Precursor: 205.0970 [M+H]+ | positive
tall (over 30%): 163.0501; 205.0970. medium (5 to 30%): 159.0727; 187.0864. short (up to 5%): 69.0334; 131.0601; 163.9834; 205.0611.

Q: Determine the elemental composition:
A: C11H12N2O2
Q: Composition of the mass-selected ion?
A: C11H13N2O2+
Q: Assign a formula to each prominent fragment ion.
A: 187.0864 C11H11N2O+; 163.0501 C8H7N2O2+
Q: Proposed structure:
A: CC(C)n1cnc2cc(C(=O)O)ccc21
Q: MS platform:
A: Orbitrap ID-X
Q: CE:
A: NCE 20
